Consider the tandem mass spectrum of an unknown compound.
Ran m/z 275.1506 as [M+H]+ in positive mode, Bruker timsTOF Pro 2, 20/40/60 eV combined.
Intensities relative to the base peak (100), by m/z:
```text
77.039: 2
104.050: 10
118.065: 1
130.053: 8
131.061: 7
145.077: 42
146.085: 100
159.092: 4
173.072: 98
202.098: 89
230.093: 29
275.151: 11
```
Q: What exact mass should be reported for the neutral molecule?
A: 274.1430
Q: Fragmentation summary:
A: 230.093 C12H12N3O2+, 202.098 C11H12N3O+, 173.072 C10H9N2O+, 146.085 C9H10N2+, 145.077 C9H9N2+
Q: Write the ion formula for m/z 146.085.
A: C9H10N2+
Q: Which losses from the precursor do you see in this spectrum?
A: C2H7N (dimethylamine or ethylamine) to 230.093
Q: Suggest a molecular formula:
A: C14H18N4O2
Q: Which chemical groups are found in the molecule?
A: amide, benzene ring, imidazole
Q: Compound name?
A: 2-[(1,2-dimethyl-1H-1,3-benzodiazol-5-yl)formamido]-N,N-dimethylacetamide
Q: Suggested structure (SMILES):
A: Cc1nc2cc(C(=O)NCC(=O)N(C)C)ccc2n1C
